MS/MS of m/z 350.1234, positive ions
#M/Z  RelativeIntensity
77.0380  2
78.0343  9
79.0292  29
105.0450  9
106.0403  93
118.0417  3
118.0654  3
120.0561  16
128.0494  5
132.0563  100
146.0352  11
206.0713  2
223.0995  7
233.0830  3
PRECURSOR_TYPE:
[M+H]+
Possible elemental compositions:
C16H14F3N5O (+3.1 ppm), C10H16FN7O6 (+4.3 ppm), C11H17F2N7O2S (+8.2 ppm), C10H19F4N5O2S (-9.8 ppm); 78 CHNOPSFCl formulas within 10 ppm
Candidate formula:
C16H14F3N5O
Any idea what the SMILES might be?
O=C(NCC(F)(F)F)c1ccccc1NCc1cn2cccnc2n1
What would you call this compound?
2-[({imidazo[1,2-a]pyrimidin-2-yl}methyl)amino]-N-(2,2,2-trifluoroethyl)benzamide
Which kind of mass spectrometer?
Bruker timsTOF Pro 2
Collision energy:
60 eV
CCS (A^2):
176.2
